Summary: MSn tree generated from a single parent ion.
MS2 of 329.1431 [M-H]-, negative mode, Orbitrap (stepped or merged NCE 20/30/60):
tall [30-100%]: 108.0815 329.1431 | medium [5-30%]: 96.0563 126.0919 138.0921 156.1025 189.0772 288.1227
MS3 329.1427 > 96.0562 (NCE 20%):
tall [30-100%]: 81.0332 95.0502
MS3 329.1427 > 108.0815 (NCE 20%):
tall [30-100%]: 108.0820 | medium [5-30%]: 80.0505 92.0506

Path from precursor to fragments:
C14H19F2N4O3- -(C10H13F2NO3)-> C4H6N3-
C14H19F2N4O3- -(C7H9F2N3O3)-> C7H10N-
Formula: C14H20F2N4O3
Smiles: C(F)(F)c1c(NC(=O)N2CCOC(C3CCCO3)C2)cnn1C
